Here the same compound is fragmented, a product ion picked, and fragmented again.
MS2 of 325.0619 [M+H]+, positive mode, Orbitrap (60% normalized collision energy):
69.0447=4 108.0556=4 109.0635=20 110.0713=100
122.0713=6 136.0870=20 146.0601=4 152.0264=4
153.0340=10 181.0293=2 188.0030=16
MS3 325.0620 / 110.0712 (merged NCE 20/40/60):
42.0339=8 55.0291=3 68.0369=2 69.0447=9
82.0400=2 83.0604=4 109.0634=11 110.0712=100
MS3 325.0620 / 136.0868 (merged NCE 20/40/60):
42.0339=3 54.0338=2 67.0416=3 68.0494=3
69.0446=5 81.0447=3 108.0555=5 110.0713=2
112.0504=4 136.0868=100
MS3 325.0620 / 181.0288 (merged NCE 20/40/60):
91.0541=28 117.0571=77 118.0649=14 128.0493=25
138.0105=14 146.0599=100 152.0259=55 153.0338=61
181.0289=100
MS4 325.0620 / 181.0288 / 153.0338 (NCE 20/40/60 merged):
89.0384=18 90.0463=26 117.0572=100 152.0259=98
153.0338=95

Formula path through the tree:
C14H15Cl2N4O+, minus C9H7Cl2NO gives C5H8N3+
C14H15Cl2N4O+, minus C7H5Cl2NO gives C7H10N3+
Formula: C14H14Cl2N4O
Smiles: CC(C(=O)Nc1cc(Cl)ccc1Cl)N1CCn2ccnc21
